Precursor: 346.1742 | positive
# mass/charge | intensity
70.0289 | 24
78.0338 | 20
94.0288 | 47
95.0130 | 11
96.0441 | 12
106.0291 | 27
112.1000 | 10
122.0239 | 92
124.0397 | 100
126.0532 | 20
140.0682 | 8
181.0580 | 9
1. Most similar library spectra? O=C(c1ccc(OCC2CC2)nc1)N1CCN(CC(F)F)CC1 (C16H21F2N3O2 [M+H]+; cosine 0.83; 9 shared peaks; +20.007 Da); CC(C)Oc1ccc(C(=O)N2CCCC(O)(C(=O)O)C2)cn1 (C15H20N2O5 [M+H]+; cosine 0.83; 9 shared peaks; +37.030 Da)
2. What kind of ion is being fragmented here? [M+H]+
3. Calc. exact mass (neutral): 345.1664
4. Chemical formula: C16H22F3N3O2
5. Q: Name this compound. 1-(6-ethoxypyridine-3-carbonyl)-6-methyl-4-(2,2,2-trifluoroethyl)-1,4-diazepane
6. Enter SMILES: CCOc1ccc(C(=O)N2CCN(CC(F)(F)F)CC(C)C2)cn1
7. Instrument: Bruker timsTOF Pro 2
8. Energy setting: 60 eV
9. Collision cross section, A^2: 176.6
